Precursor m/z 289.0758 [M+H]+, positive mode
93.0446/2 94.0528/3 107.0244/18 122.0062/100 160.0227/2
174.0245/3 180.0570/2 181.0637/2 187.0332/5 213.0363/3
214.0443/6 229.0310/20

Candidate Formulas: C7H11F3N4O5 (+1.3 ppm), C13H12N4O2S (+1.5 ppm), C10H11ClF2N6 (-5.7 ppm), C20H13Cl (-7.1 ppm); 50 CHNOPSFCl formulas within 10 ppm
Formula: C13H12N4O2S
Precursor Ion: C13H13N4O2S+
Smiles: c1(C#N)csc(CNc2cnc(OC)c(C(N)=O)c2)c1
Instrument: Bruker timsTOF Pro 2
Collision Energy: 40 eV
Ccs: 167.2
